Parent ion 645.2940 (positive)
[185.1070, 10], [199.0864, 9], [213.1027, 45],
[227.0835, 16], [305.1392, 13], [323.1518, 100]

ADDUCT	[2M+H]+
NEUTRAL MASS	322.1430
FORMULA	C18H18N4O2
SMILES	Cc1cc(C)n(Cc2ccc(C(=O)Nc3cnccc3O)cc2)n1
INSTRUMENT	Bruker timsTOF Pro 2
COLLISION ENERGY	stepped 20/40/60 eV
CCS	241.3
